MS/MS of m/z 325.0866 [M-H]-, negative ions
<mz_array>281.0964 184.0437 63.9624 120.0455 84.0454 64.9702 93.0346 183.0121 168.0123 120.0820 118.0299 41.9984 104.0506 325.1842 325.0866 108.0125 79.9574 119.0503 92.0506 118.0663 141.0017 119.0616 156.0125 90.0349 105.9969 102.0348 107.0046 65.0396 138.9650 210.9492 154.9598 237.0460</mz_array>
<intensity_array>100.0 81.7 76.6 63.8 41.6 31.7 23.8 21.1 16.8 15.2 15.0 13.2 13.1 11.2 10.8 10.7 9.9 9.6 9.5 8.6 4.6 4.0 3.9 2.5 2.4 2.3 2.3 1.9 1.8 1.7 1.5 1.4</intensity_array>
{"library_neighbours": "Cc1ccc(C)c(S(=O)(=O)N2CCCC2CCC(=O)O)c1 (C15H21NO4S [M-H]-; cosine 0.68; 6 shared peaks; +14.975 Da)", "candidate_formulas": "C14H18N2O5S (+0.7 ppm), C14H16ClFN4O2 (-2.2 ppm), C6H18Cl2F2N8O (-3.0 ppm), C9H13F3N6O4 (-3.6 ppm); 39 CHNOPSFCl formulas within 5 ppm", "formula": "C14H18N2O5S", "fragments": "281.0964 C13H17N2O3S-; 184.0437 C8H10NO2S-; 63.9624 O2S-", "groups": "carboxylic acid; amide; sulfonamide; benzene ring", "smiles": "CCNS(=O)(=O)c1ccc(CNC(=O)C2(C(=O)O)CC2)cc1", "name": "1-({[4-(ethylsulfamoyl)phenyl]methyl}carbamoyl)cyclopropane-1-carboxylic acid", "instrument": "Orbitrap ID-X, MSn scans merged into one pseudo-MS2", "collision_energy": "stepped or merged NCE 20/40/45/60"}
